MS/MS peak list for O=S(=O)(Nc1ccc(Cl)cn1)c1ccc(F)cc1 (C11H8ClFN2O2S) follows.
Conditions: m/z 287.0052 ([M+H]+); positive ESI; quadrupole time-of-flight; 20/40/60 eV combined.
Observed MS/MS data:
peak(287.005, 58.7)
peak(221.028, 29.7)
peak(158.992, 44.9)
peak(128.014, 100.0)
peak(101.003, 84.1)
peak(95.030, 62.5)
